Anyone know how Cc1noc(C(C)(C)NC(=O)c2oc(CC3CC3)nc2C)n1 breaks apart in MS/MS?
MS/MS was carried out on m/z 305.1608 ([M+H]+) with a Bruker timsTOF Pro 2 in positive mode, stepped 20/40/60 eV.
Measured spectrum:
Mass;abundance;assignment
305.1614;100.0;C15H21N4O3+
221.1290;81.3;C12H17N2O2+
181.0979;5.3;C9H13N2O2+
164.0711;43.8;C9H10NO2+
138.0904;4.9;C8H12NO+
136.0761;17.4;C8H10NO+
108.0813;10.4;C7H10N+
82.0657;10.6;C5H8N+
